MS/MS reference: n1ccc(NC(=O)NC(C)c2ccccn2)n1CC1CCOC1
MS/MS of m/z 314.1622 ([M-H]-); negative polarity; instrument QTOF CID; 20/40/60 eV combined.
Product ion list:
+++ (above 30% of base peak): 82.0415 [C3H4N3-], 136.0883 [C7H10N3-], 166.0988 [C8H12N3O-]
++ (5-30%): 81.0335, 148.0873 [C8H10N3-], 314.1627 [C16H20N5O2-]
+ (below 5%): 132.0573 [C7H6N3-]
CCS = 178.5
